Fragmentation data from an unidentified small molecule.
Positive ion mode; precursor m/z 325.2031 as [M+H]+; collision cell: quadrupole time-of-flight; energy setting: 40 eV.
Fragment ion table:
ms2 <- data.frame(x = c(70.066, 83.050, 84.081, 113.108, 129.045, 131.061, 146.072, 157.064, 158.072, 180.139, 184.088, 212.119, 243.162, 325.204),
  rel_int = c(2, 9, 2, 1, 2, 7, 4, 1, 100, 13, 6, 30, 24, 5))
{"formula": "C19H24N4O", "smiles": "c12ccccc1c(N1CCC(N(C)C(=O)C3CC3C)CC1)ncn2"}
